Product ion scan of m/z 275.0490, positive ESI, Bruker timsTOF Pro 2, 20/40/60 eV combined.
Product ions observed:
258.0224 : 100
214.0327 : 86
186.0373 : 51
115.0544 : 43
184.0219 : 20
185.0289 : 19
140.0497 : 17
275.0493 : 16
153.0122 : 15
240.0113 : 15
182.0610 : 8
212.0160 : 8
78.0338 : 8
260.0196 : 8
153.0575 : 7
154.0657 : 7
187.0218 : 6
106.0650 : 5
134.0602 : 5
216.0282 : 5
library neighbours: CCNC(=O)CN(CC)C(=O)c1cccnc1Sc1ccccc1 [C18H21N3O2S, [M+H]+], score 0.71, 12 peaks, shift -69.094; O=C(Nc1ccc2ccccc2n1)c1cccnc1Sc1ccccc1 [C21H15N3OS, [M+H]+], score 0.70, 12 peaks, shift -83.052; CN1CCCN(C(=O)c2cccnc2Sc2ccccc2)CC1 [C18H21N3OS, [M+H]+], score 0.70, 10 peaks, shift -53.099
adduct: [M+H]+
candidate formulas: C13H10N2O3S (+1.9 ppm), C10H11FN2O4S (-2.3 ppm), C9H14F3O2PS (+4.7 ppm), C15H11ClO3 (+7.5 ppm); 47 CHNOPSFCl formulas within 10 ppm
formula: C13H10N2O3S
fragments: 258.0224 C13H8NO3S+, 214.0327 C12H8NOS+, 186.0373 C11H8NS+, 184.0219 C11H6NS+, 153.0122 C6H5N2OS+
groups: carboxylic acid, amide, benzene ring, pyridine
smiles: NC(=O)c1cccnc1Sc1ccc(C(=O)O)cc1
